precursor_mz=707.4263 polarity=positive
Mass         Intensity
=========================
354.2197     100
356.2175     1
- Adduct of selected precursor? [2M+H]+
- Elemental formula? C21H27N3O2
- Instrument: Bruker timsTOF Pro 2
- Energy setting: 20 eV
- CCS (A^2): 283.7
